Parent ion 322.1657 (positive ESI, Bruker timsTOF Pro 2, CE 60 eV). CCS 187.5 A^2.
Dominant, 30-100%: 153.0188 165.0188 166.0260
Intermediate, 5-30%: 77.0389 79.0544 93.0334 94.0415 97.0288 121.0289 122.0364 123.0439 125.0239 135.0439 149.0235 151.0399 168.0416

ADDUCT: [M+H]+
NEUTRAL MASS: 321.1576
PRECURSOR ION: C17H24NO5+
FRAGMENTS: 166.0260 C8H6O4+; 165.0188 C8H5O4+; 151.0399 C8H7O3+; 97.0288 C5H5O2+; 77.0389 C6H5+
DIAGNOSTIC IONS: 77.0389 = phenyl
FORMULA: C17H23NO5
RDBE: 7
GROUPS: ester; amide; methoxy; benzene ring
SMILES: CNC(=O)COc1ccc(C(=O)OC2CCCCC2)cc1OC
NAME: cyclohexyl 3-methoxy-4-[(methylcarbamoyl)methoxy]benzoate
